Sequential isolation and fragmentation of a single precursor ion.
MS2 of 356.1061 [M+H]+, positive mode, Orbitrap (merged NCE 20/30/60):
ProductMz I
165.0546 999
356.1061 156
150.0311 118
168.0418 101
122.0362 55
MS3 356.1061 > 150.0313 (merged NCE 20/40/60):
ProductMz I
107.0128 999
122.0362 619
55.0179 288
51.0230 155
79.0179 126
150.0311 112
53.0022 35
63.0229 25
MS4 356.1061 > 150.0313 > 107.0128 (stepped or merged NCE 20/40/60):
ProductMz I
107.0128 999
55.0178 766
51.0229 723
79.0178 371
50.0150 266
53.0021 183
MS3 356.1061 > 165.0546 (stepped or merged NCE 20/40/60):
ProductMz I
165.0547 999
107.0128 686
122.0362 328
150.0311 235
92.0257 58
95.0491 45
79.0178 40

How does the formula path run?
C18H18N3O3S+ -(C10H12N3S)-> C8H6O3+ -(C2H3O)-> C6H3O2+
C18H18N3O3S+ -(C9H9N3S)-> C9H9O3+
{"formula": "C18H17N3O3S", "smiles": "COc1cccc(OC)c1C(=O)Nc1nnc(-c2ccccc2C)s1"}
